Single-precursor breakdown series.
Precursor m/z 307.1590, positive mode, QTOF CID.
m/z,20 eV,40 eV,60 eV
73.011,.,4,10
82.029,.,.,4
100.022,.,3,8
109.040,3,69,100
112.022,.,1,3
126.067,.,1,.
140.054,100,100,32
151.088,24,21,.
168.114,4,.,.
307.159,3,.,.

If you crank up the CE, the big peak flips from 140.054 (C7H10NS+) to 109.040 (C5H5N2O+).
ADDUCT	[M+H]+
FRAGMENTS	151.088 C8H11N2O+, 140.054 C7H10NS+, 109.040 C5H5N2O+
FORMULA	C15H22N4OS
SMILES	C(=O)(NC(C)(C)c1ncc(C)s1)c1cnn(C(C)C)c1C
